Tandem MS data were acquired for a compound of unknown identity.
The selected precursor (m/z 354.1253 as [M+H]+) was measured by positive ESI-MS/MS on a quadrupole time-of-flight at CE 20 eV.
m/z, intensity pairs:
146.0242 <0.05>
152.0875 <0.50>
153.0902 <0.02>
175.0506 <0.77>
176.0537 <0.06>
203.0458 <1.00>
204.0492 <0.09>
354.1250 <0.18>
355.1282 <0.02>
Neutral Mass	353.1176
Precursor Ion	C19H17FN3O3+
Fragments	203.0458 C10H7N2O3+, 175.0506 C9H7N2O2+, 152.0875 C9H11FN+
Formula	C19H16FN3O3
Rdbe	13
Groups	amide, benzene ring, pyrimidine, aryl fluoride
Smiles	O=C(Cn1c(=O)[nH]c2ccccc2c1=O)N1CCc2ccc(F)cc2C1
